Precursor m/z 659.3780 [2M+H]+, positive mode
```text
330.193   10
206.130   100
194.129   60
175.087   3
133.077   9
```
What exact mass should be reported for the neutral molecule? 329.1852. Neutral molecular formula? C17H23N5O2. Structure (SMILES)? Cc1cc[nH]c1C(=O)NCC1CCC(=O)N(C)C1c1cnn(C)c1. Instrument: Bruker timsTOF Pro 2. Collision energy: 40 eV. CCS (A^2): 265.9.
